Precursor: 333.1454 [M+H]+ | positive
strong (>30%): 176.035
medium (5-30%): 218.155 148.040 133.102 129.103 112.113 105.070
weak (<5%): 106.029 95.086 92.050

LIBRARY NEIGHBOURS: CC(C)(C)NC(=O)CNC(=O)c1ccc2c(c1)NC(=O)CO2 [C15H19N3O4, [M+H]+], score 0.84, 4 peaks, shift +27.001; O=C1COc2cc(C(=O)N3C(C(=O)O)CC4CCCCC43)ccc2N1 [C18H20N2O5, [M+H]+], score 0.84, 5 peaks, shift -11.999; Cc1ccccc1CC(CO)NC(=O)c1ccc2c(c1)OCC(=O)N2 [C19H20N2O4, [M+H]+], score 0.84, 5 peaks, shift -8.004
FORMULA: C17H20N2O5
FRAGMENTS: 218.155 C14H20NO+; 176.035 C9H6NO3+; 148.040 C8H6NO2+; 112.113 C7H14N+; 105.070 C8H9+
RDBE: 9
SMILES: CC1CCC(NC(=O)c2ccc3c(c2)NC(=O)CO3)(C(=O)O)CC1
INSTRUMENT: Bruker timsTOF Pro 2
COLLISION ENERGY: 40 eV
CCS: 180.3
